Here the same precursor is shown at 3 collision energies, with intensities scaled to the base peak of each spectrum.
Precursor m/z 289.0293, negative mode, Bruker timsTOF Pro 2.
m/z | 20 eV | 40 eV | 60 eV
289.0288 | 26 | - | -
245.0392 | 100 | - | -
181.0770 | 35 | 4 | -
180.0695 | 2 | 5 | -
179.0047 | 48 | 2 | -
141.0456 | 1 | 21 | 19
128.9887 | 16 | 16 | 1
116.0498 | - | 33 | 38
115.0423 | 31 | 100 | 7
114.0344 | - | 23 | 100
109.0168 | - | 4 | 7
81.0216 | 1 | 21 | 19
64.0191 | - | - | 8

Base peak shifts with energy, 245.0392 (C12H9N2O2S-) first, then 114.0344 (C8H4N-) at the top of the ramp.
Question: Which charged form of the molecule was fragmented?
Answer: [M-H]-
Question: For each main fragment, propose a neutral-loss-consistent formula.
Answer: 245.0392 C12H9N2O2S-, 179.0047 C8H5NO2S-, 128.9887 C4H3NO2S-, 116.0498 C8H6N-, 114.0344 C8H4N-, 81.0216 C4H3NO-
Question: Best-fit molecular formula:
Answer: C13H10N2O4S
Question: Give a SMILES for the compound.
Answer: C#Cc1cccc(NS(=O)(=O)c2c[nH]c(C(=O)O)c2)c1
